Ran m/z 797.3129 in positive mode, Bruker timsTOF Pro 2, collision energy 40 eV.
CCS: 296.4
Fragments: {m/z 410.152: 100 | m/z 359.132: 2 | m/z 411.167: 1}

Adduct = [2M+Na]+
Formula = C20H25N3O3S
